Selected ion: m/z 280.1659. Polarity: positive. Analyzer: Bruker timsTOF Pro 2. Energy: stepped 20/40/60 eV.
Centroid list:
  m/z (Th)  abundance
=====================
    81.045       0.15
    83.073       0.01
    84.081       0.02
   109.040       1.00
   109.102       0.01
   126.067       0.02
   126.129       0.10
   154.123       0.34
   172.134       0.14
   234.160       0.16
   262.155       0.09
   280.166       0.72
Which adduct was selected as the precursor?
[M+H]+
Empirical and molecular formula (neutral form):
C14H21N3O3
Please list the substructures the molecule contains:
carboxylic acid, amide, piperidine, imidazole
Resolved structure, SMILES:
Cc1nc(C(=O)N2CCCC(C(C)(C)C(=O)O)C2)c[nH]1
